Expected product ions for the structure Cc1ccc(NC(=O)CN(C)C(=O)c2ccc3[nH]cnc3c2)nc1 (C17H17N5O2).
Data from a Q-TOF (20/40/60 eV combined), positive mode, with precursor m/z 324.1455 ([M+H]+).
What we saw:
mz = np.array([145.040, 216.077, 117.045, 90.034, 306.134, 188.082, 109.076, 235.098])
rel = np.array([100.0, 40.8, 36.3, 7.4, 7.0, 5.7, 5.6, 2.2])
Collision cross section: 181.3
